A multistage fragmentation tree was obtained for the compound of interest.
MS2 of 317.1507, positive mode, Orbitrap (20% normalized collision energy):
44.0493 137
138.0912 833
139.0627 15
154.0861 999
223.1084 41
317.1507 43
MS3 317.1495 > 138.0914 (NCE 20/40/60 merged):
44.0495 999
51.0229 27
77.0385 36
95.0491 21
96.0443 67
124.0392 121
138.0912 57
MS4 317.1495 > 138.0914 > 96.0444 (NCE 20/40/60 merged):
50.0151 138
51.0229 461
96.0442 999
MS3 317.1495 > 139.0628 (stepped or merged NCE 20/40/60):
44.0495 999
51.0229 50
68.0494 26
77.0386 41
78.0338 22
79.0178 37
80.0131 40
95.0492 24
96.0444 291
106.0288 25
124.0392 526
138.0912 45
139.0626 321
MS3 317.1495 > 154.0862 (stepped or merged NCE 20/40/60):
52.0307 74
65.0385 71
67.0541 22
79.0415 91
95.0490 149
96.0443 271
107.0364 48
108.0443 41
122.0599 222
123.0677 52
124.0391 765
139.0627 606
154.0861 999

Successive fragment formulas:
C17H21N2O4+ -(C9H9NO3)-> C8H12NO+ -(C3H6)-> C5H6NO+
C17H21N2O4+ -(C10H12NO2)-> C7H9NO2+
C17H21N2O4+ -(C9H9NO2)-> C8H12NO2+
What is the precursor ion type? [M+H]+. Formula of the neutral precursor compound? C17H20N2O4. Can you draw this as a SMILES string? COc1ccc(NC(=O)NCCOc2ccccc2)c(OC)c1.
